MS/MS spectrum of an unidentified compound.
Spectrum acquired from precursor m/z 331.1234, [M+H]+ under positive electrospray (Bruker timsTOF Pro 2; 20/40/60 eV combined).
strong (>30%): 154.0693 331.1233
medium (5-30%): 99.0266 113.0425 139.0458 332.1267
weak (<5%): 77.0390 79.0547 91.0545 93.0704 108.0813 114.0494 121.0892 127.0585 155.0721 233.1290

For [M+H]+ the neutral molecule weighs 331.1234 - 1.0073 = 330.1161.
Elemental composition C16H18N4O2S (+3.3 ppm, RDBE 10), picked from 66 formulas within 10 ppm.
What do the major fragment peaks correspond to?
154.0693 C8H12NS+, loss of C8H7N3O2
139.0458 C7H9NS+, loss of C9H10N3O2
Output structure CC(C)(C)c1csc(Cn2c(=O)c(C#N)cn(C3CC3)c2=O)n1, formula C16H18N4O2S.
